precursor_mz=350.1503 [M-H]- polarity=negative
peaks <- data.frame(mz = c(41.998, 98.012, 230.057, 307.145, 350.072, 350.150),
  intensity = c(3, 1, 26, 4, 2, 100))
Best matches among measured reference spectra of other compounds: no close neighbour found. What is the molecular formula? C20H21N3O3. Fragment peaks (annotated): 307.145 C19H19N2O2-, 230.057 C11H8N3O3-, 41.998 CNO-. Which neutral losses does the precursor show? CHNO (isocyanic acid) to 307.145. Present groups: amide, imide, urea, benzene ring. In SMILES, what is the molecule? CC(C)(C(=O)Nc1ccc(CC2NC(=O)NC2=O)cc1)c1ccccc1. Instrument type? Orbitrap ID-X. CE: NCE 20.
